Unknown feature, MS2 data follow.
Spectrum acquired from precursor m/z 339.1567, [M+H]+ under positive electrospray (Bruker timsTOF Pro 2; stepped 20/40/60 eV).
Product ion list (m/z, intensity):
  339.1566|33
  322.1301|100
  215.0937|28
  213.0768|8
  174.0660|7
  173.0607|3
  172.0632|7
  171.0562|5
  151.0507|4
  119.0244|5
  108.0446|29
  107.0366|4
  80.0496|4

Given [M+H]+, one obtains M = 339.1567 - 1.0073 = 338.1494 Da.
Accurate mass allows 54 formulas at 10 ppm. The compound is C17H18N6O2 (+0.9 ppm, 12 rings plus double bonds).
Interpreting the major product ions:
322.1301 C17H16N5O2+, loss of ammonia (H3N)
215.0937 C11H11N4O+, loss of C6H8N2O
213.0768 C11H9N4O+, loss of C6H10N2O
151.0507 C7H7N2O2+, loss of C10H12N4
119.0244 C6H3N2O+, loss of C11H16N4O
108.0446 C6H6NO+, loss of C11H13N5O
80.0496 C5H6N+, loss of C12H13N5O2
Assigned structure Cc1cc(C)n(-c2ccc(NC(=O)c3cc(C(N)=O)cn3C)cn2)n1; molecular formula C17H18N6O2.
